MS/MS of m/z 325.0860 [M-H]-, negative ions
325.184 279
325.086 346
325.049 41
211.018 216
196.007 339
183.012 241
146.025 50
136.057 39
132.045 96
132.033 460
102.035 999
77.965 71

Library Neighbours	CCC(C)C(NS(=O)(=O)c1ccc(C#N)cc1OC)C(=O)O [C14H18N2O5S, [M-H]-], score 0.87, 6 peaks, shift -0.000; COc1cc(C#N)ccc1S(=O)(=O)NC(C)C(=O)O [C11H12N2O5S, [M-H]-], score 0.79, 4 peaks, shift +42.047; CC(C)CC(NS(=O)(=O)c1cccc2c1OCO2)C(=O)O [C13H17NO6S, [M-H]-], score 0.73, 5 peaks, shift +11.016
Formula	C14H18N2O5S
Fragments	211.018 C8H7N2O3S-, 196.007 C8H6NO3S-, 102.035 C7H4N-
Smiles	COc1cc(C#N)ccc1S(=O)(=O)NC(CC(C)C)C(=O)O
Name	(2S)-2-(4-cyano-2-methoxybenzenesulfonamido)-4-methylpentanoic acid
Instrument	Orbitrap ID-X
Collision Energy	NCE 20/45/60 merged
